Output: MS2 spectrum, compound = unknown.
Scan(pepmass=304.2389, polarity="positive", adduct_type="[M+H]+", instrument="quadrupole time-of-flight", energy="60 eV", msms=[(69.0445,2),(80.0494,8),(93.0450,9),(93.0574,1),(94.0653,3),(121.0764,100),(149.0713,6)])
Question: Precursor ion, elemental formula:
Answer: C18H30N3O+
Question: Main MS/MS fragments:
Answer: 149.0713 C8H9N2O+, 121.0764 C7H9N2+, 93.0450 C5H5N2+, 80.0494 C5H6N+
Question: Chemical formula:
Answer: C18H29N3O
Question: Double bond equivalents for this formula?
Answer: 6
Question: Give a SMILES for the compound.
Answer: CCCC1(CCC)CCCN1C(=O)CCc1ccnc(C)n1
Question: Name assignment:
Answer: 1-(2,2-dipropylpyrrolidin-1-yl)-3-(2-methylpyrimidin-4-yl)propan-1-one
